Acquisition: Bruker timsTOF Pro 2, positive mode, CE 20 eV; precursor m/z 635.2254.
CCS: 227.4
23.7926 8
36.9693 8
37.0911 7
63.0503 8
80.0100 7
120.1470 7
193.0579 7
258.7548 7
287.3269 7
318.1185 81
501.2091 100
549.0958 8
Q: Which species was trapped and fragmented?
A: [2M+H]+
Q: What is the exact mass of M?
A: 317.1086
Q: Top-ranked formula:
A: C17H19NO3S
